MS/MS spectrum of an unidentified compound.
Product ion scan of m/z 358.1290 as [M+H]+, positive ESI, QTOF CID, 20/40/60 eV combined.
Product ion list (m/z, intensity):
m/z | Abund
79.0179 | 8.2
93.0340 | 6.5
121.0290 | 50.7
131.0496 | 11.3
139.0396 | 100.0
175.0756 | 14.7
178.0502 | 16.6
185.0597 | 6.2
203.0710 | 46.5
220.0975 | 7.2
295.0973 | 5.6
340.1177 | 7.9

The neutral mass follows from [M+H]+ as 358.1290 - 1.0073 = 357.1217 Da.
10 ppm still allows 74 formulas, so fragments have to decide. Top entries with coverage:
C19H19NO6 +1.4 ppm, 100%
C17H21F2NO3S +2.0 ppm, 100%
C14H20ClN5O4 +3.8 ppm, 100%
C13H20N5O5P +4.3 ppm, 100%
Tie-break: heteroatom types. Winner C19H19NO6 (+1.4 ppm, RDBE 11); runner-up C14H20ClN5O4 needs more element kinds.
Identify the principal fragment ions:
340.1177 C19H18NO5+, loss of water (H2O)
220.0975 C12H14NO3+, loss of C7H6O3
203.0710 C12H11O3+, loss of C7H9NO3
178.0502 C9H8NO3+, loss of C10H12O3
175.0756 C11H11O2+, loss of C8H9NO4
139.0396 C7H7O3+, loss of C12H13NO3
131.0496 C9H7O+, loss of C10H13NO5
121.0290 C7H5O2+, loss of C12H15NO4
79.0179 C5H3O+, loss of C14H17NO5
Pieces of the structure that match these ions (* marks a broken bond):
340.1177 *C(=O)c1cc(CNC(=O)C2CC2c2ccc3c(c2)OCCO3)oc1C
220.0975 *NC(=O)C1CC1c1ccc2c(c1)OCCO2
203.0710 *C(=O)C1CC1c1ccc2c(c1)OCCO2
175.0756 *C1CC1c1ccc2c(c1)OCCO2
The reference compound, Cc1oc(CNC(=O)C2CC2c2ccc3c(c2)OCCO3)cc1C(=O)O, has the formula C19H19NO6.
